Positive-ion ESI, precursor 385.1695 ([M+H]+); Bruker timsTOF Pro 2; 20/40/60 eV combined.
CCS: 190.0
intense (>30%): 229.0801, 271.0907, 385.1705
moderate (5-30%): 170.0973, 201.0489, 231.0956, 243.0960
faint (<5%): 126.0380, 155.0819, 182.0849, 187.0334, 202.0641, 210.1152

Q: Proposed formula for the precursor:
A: C20H25N4O2S+
Q: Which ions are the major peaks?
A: 271.0907 C15H15N2OS+, 231.0956 C13H15N2S+, 229.0801 C13H13N2S+
Q: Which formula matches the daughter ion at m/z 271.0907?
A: C15H15N2OS+
Q: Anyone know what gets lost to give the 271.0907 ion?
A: C5H10N2O
Q: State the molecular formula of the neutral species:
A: C20H24N4O2S
Q: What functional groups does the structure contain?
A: amide, lactam, thioether, benzene ring, imidazole
Q: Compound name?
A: N-(2-oxopiperidin-3-yl)-2-[(1-phenyl-4,5,6,7-tetrahydro-1H-1,3-benzodiazol-2-yl)sulfanyl]acetamide
Q: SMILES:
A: O=C(CSc1nc2c(n1-c1ccccc1)CCCC2)NC1CCCNC1=O
